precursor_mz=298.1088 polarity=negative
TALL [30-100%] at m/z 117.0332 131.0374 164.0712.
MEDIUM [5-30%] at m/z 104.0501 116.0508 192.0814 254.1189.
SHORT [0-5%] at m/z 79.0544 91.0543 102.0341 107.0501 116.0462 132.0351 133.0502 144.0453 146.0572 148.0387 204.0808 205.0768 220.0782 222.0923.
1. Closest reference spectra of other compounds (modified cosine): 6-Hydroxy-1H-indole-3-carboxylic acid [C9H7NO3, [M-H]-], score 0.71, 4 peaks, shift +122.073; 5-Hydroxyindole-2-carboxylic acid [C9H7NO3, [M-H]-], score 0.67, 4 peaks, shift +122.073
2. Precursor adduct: [M-H]-
3. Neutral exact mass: 299.1158
4. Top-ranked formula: C17H17NO4
5. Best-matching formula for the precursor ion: C17H16NO4-
6. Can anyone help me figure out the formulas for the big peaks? 254.1189 C16H16NO2-, 164.0712 C9H10NO2-, 131.0374 C8H5NO-, 117.0332 C8H5O-, 104.0501 C7H6N-
7. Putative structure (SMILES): COC(C(=O)NCc1ccc(C(=O)O)cc1)c1ccccc1
8. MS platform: Bruker timsTOF Pro 2
9. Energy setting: 40 eV
10. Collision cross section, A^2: 185.1
